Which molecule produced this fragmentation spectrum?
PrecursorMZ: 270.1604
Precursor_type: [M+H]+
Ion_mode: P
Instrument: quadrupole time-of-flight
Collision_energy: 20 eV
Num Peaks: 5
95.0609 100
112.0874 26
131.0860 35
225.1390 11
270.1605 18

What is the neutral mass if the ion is [M+H]+? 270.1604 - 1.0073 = 269.1531 Da.
A 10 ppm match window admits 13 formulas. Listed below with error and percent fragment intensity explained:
C16H19N3O +1.2 ppm, 100%
C13H20FN3O2 -3.1 ppm, 100%
C14H24NO2P -5.0 ppm, 100%
C9H16FN9 +6.9 ppm, 94%
Tied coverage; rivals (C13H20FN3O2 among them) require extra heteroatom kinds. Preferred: C16H19N3O, +1.2 ppm, RDBE 9.
With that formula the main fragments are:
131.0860 C10H11+, loss of C6H9N3O
112.0874 C5H10N3+, loss of C11H10O
95.0609 C5H7N2+, loss of C11H13NO
So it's n1c(CNC(=O)C2CCc3ccccc3C2)ccn1C, which fits C16H19N3O.
